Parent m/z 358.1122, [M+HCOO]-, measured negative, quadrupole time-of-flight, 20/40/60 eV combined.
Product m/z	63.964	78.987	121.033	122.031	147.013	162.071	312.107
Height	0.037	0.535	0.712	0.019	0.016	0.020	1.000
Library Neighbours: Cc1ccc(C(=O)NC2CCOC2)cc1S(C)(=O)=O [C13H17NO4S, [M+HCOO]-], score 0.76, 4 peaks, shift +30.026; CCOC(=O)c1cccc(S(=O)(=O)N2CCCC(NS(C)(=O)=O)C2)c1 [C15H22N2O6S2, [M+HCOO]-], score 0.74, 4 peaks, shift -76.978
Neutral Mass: 313.1148
Candidate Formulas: C10H21ClFN5OS (+0.2 ppm), C15H20FNO3S (-2.5 ppm), C11H22ClFN3O2P (+5.7 ppm), C10H17F6NO3 (+8.7 ppm), C14H15N7S (+9.7 ppm); 42 CHNOPSFCl formulas within 10 ppm
Formula: C15H20FNO3S
Fragments: 312.107 C15H19FNO3S-, 121.033 C4H9O2S-, 78.987 CH3O2S-, 63.964 O2S-
Rdbe: 6
Groups: amide; sulfone; benzene ring; aryl fluoride
Smiles: CCCS(=O)(=O)CC(=O)NCC1(c2cccc(F)c2)CC1
